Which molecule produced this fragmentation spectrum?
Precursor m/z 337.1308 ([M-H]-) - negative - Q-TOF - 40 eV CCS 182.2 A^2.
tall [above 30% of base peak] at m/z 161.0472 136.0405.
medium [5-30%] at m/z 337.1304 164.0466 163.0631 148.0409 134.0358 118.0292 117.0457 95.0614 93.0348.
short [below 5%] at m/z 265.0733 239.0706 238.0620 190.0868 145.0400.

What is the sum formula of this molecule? C18H18N4O3
Annotated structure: O=C(NCc1nc(-c2ccco2)n[nH]1)c1ccccc1OCC1CC1
